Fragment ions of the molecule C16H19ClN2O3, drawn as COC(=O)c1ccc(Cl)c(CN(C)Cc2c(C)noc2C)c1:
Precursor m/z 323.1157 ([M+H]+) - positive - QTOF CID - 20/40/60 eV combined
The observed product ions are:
mass = [214.0634,183.0215,153.0111,125.0160,110.0608,68.0498];
h = [30.7,20.8,5.9,3.7,100.0,40.6];
label = ["C10H13ClNO2+","C9H8ClO2+","C8H6ClO+","C7H6Cl+","C6H8NO+","C4H6N+"]
Collision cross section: 175.1
